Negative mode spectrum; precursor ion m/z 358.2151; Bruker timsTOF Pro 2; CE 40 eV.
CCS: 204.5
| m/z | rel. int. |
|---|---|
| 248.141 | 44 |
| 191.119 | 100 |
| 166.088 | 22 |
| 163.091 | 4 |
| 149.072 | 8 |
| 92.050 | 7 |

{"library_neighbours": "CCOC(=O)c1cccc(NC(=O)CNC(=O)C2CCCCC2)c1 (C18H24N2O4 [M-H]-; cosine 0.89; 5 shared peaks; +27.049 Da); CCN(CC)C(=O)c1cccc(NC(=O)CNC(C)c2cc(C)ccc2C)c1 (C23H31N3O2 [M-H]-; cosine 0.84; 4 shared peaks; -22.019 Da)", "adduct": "[M-H]-", "candidate_formulas": "C20H29N3O3 (+4.1 ppm), C13H26FN9O2 (+8.4 ppm), C12H28F3N7O2 (-9.1 ppm); 27 CHNOPSFCl formulas within 10 ppm", "formula": "C20H29N3O3", "fragments": "248.141 C13H18N3O2-; 191.119 C11H15N2O-; 166.088 C9H12NO2-; 149.072 C8H9N2O-; 92.050 C6H6N-", "smiles": "C1CCCCC1C(=O)NCC(=O)Nc1cccc(C(=O)N(CC)CC)c1"}
